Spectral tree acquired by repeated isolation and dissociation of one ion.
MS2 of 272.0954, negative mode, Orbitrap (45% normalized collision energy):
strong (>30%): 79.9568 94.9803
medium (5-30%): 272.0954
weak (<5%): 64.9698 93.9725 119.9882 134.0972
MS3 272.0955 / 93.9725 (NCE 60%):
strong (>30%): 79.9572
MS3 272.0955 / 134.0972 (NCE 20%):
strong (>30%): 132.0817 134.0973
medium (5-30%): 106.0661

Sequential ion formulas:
C12H18NO4S-, minus C11H16NO gives CH2O3S-
C12H18NO4S-, minus C3H6O4S gives C9H12N-
adduct: [M-H]-
formula: C12H19NO4S
class: Benzene and substituted derivatives / Toluenes
smiles: CCN(CC(O)CS(=O)(=O)O)c1cccc(C)c1
name: N-Ethyl-N-(2-hydroxy-3-sulfopropyl)-3-toluidine
